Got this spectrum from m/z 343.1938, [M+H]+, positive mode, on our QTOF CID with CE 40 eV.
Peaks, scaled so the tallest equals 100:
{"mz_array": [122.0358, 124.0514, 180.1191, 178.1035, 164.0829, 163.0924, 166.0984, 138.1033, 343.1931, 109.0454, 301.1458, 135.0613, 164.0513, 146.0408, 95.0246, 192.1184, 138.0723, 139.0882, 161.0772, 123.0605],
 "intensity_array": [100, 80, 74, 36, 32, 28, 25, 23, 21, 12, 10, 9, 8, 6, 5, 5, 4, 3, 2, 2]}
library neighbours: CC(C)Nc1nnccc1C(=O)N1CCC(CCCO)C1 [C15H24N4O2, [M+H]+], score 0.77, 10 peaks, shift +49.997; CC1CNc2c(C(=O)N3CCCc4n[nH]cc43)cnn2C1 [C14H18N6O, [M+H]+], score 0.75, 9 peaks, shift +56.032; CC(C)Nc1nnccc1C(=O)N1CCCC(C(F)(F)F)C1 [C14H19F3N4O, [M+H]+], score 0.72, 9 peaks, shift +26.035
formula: C19H23FN4O
fragments: 180.1191 C11H15FN+; 178.1035 C11H13FN+; 164.0829 C8H10N3O+; 124.0514 C5H6N3O+; 122.0358 C5H4N3O+
smiles: CC1CNc2c(C(=O)N3CC(c4ccc(F)cc4)CC3C)cnn2C1
